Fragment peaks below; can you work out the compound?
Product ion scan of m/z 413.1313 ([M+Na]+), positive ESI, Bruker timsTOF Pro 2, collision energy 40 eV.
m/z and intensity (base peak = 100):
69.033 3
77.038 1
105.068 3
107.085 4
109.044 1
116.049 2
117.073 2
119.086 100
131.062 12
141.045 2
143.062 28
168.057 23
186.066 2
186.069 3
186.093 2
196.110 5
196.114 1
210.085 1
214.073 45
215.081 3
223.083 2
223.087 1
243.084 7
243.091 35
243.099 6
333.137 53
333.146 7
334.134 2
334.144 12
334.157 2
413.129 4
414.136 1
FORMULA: C20H23FN2O3S
SMILES: CS(=O)(=O)Nc1ccc(F)cc1C(=O)N1CCC(Cc2ccccc2)CC1
